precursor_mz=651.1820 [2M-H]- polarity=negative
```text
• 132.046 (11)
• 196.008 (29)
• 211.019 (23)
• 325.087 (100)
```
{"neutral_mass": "326.0936", "formula": "C14H18N2O5S", "rdbe": "7", "smiles": "CCC(C)C(NS(=O)(=O)c1ccc(C#N)cc1OC)C(=O)O", "instrument": "Bruker timsTOF Pro 2", "collision_energy": "40 eV", "ccs": "236.5"}
